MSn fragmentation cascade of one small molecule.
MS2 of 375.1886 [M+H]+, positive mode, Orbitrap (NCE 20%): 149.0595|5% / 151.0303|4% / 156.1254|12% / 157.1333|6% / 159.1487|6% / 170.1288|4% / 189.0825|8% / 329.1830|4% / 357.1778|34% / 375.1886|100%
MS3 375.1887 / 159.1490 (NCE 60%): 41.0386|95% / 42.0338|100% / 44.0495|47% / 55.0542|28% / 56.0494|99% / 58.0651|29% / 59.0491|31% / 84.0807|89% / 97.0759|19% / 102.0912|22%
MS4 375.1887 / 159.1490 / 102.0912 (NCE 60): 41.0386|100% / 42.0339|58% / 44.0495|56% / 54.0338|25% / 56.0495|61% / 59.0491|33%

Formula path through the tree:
C18H26F3N2O3+, minus C10H7F3O2 gives C8H19N2O+, minus C3H7N gives C5H12NO+
{"formula": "C18H25F3N2O3", "smiles": "CC(O)CN1CCN(C(=O)C(C)(O)c2ccccc2C(F)(F)F)CC1C"}
